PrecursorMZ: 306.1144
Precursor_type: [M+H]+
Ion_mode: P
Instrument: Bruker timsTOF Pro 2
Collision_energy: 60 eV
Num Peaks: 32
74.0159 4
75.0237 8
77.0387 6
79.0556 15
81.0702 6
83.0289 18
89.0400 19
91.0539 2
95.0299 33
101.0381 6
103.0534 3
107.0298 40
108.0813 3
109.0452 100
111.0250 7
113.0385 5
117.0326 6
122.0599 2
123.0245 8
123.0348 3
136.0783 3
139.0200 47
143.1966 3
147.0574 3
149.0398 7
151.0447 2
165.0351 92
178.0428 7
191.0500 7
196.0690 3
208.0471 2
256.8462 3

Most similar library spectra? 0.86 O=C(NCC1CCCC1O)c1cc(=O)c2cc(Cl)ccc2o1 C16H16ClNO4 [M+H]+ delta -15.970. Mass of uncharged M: 305.1063. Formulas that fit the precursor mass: C9H13F6N5 (-1.3 ppm), C16H16FNO4 (+2.6 ppm), C16H17ClFN3 (-7.8 ppm); 42 CHNOPSFCl formulas within 10 ppm. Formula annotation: C16H16FNO4. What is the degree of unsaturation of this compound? 9. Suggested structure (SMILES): O=C(NCC1(O)CCCC1)c1cc(=O)c2ccc(F)cc2o1. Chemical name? 7-fluoro-N-[(1-hydroxycyclopentyl)methyl]-4-oxo-4H-chromene-2-carboxamide.
